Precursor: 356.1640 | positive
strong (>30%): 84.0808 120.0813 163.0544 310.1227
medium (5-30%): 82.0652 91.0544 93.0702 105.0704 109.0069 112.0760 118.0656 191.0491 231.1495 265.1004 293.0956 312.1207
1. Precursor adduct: [M+H]+
2. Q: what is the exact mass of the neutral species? 355.1566
3. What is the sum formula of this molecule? C16H25N3O4S
4. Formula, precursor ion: C16H26N3O4S+
5. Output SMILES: CCOCc1ccccc1CNC(=O)C1CCN(S(N)(=O)=O)CC1
6. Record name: N-{[2-(ethoxymethyl)phenyl]methyl}-1-sulfamoylpiperidine-4-carboxamide
7. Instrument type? Bruker timsTOF Pro 2
8. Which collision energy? 20/40/60 eV combined
9. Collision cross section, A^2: 178.8
